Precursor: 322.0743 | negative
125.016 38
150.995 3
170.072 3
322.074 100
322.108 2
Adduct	[M-H]-
Formula	C18H14ClN3O
Precursor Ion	C18H13ClN3O-
Fragments	170.072 C10H8N3-; 150.995 C8H4ClO-; 125.016 C7H6Cl-
Groups	amide; benzene ring; pyrimidine; aryl chloride
Smiles	c1(-c2ncc(NC(=O)Cc3ccc(Cl)cc3)cn2)ccccc1
Instrument	Orbitrap ID-X
Collision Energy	NCE 20%
